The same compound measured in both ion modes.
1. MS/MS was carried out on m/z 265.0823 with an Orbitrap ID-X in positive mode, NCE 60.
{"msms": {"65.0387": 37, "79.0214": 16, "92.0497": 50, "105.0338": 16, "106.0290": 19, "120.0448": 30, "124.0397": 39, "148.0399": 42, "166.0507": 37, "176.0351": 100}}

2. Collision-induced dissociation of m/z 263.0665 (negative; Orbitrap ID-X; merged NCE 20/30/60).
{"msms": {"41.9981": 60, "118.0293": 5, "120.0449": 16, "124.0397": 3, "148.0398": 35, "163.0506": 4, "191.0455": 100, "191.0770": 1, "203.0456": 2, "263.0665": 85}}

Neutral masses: 264.0750 from 265.0823 as [M+H]+; 264.0738 from 263.0665 as [M-H]-.
{"formula": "C12H12N2O5", "fragments": "from the [M-H]- precursor, 191.0455 C9H7N2O3-, 148.0398 C8H6NO2-, 120.0449 C7H6NO-, 118.0293 C7H4NO-, 41.9981 CNO-", "smiles": "O=C(O)CCNC(=O)c1ccc2c(c1)OCC(=O)N2"}
